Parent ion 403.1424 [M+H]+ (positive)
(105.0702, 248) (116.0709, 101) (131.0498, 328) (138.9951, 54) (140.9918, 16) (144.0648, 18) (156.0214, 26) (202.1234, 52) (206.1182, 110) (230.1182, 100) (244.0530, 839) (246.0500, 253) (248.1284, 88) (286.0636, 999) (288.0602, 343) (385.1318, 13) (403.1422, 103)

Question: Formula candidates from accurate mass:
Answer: C21H23ClN2O4 (+1.2 ppm), C15H15F5N8 (+2.8 ppm), C17H25ClFN4O2P (-9.1 ppm); 163 CHNOPSFCl formulas within 10 ppm
Question: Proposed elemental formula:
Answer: C21H23ClN2O4
Question: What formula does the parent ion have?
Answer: C21H24ClN2O4+
Question: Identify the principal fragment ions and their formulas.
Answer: 286.0636 C16H13ClNO2+; 248.1284 C14H18NO3+; 244.0530 C14H11ClNO+; 230.1182 C14H16NO2+; 206.1182 C12H16NO2+; 131.0498 C9H7O+; 116.0709 C5H10NO2+; 105.0702 C8H9+
Question: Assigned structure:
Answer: CC(C)C(NC(=O)CC(NC(=O)c1ccccc1Cl)c1ccccc1)C(=O)O
Question: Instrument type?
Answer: Bruker timsTOF Pro 2
Question: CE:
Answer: 20 eV
Question: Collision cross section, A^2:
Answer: 199.7
